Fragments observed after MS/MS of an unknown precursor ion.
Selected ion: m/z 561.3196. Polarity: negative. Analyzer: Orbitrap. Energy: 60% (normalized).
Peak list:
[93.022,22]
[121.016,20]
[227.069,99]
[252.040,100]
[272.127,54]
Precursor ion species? [M-H]-. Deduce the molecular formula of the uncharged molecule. C31H42N6O4. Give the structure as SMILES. CCN1C(C)(C)CC(Oc2ccc(C(=O)Nc3ccc(NC(=O)Nc4cc(C(C)(C)C)on4)cc3)nc2)CC1(C)C.
